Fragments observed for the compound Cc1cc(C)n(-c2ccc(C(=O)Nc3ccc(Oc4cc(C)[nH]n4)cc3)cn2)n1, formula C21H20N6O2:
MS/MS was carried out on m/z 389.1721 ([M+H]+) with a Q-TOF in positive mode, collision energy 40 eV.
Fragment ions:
# STRONG
200.0825 [C11H10N3O+],389.1728 [C21H21N6O2+]
# MEDIUM
95.0607 [C5H7N2+],173.0952,293.1398 [C17H17N4O+],309.1361 [C17H17N4O2+]
# WEAK
144.0806,172.0848,292.1304
